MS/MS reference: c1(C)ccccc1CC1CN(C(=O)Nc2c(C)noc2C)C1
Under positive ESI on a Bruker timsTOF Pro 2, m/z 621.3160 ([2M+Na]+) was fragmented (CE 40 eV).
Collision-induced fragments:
# high, >30%
281.127, 322.152
# mid, 5-30%
253.131
# low, <5%
120.005, 121.041, 238.120
